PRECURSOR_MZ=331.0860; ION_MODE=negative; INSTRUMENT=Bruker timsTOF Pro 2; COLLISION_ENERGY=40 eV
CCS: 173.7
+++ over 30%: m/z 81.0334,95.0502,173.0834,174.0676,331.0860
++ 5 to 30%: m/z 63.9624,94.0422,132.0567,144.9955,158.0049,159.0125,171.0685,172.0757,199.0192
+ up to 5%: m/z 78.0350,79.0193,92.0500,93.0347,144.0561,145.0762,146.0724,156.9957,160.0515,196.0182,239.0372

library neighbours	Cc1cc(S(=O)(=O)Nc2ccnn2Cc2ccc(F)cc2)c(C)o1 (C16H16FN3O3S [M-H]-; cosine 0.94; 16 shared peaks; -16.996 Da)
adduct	[M-H]-
candidate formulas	C15H16N4O3S (-3.1 ppm), C15H13F5N2O (-4.6 ppm), C12H26Cl2N2S2 (+5.5 ppm); 81 CHNOPSFCl formulas within 10 ppm
formula	C15H16N4O3S
fragments	173.0834 C9H9N4-; 171.0685 C9H7N4-; 159.0125 C6H7O3S-; 144.9955 C5H5O3S-; 95.0502 C6H7O-; 94.0422 C4H4N3-; 81.0334 C5H5O-; 63.9624 O2S-
smiles	Cc1cc(S(=O)(=O)Nc2ccnn2Cc2cccnc2)c(C)o1
